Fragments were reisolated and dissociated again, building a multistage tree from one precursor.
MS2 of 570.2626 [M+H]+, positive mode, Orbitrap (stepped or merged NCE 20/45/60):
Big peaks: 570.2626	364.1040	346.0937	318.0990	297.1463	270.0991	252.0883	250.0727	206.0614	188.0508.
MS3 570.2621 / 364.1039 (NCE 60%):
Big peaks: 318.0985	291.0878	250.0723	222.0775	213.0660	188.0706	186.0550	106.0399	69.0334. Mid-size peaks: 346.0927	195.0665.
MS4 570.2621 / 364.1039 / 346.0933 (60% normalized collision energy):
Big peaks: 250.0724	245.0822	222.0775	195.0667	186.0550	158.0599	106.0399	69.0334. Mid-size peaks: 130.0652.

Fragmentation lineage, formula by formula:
C31H33FN7O3+, minus C10H21FNO2 gives C21H12N6O+
formula	C31H32FN7O3
smiles	CN(C)C(=O)c1cc2cnc(Nc3ccc(NC(=O)C4(C(=O)Nc5ccc(F)cc5)CC4)cc3)nc2n1C1CCCC1
name	CDK9-IN-8
